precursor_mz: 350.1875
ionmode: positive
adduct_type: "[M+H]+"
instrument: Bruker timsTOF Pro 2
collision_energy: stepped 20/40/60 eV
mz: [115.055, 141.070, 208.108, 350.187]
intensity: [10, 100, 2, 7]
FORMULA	C21H23N3O2
PRECURSOR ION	C21H24N3O2+
FRAGMENTS	141.070 C11H9+
SMILES	c1ccc2ccccc2c1CN1CCN(C(=O)Cc2cc(C)on2)CC1
